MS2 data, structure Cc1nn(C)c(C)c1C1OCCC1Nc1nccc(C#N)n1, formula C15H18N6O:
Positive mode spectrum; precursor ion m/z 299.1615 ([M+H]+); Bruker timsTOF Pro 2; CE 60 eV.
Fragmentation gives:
m/z | intensidade % | atribuição
133.0516 | 100.0 | C6H5N4+
106.0404 | 40.0 | C5H4N3+
104.0248 | 26.3 | C5H2N3+
123.0923 | 24.7 | C7H11N2+
79.0293 | 16.8 | C4H3N2+
111.0921 | 16.3 | C6H11N2+
159.0674 | 9.5 | C8H7N4+
145.0765 | 5.3 | C9H9N2+
94.0400 | 4.8 | C4H4N3+
171.0679 | 4.3 | C9H7N4+
109.0765 | 3.7 | C6H9N2+
CCS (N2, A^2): 161.8
